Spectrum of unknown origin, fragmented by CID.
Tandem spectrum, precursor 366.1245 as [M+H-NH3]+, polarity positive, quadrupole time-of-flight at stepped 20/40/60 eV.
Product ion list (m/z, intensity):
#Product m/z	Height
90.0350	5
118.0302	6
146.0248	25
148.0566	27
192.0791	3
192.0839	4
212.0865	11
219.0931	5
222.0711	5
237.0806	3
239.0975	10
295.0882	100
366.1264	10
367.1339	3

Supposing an [M+H-NH3]+ ion, M works out to 366.1245 + 16.0193 = 382.1438 Da.
For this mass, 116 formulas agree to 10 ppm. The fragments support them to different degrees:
C10H17F3N10O3 +0.1 ppm, 99%
C20H19FN4O3 -0.9 ppm, 99%
C11H21F2N8O3P -1.2 ppm, 99%
C13H16F2N10O2 +3.1 ppm, 99%
Explained-intensity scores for C20H19FN4O3 and C10H17F3N10O3 are indistinguishable; the molecular formula is C20H19FN4O3 (-0.9 ppm, RDBE 13).
Subformula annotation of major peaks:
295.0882 C17H12FN2O2+, loss of C3H5NO
239.0975 C15H12FN2+, loss of C5H5NO3
148.0566 C9H7FN+, loss of C11H10N2O3
Thus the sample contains 3-({3-[2-(5-fluoro-1H-indol-3-yl)acetamido]phenyl}formamido)propanamide (C20H19FN4O3), drawn as NC(=O)CCNC(=O)c1cccc(NC(=O)Cc2c[nH]c3ccc(F)cc23)c1.
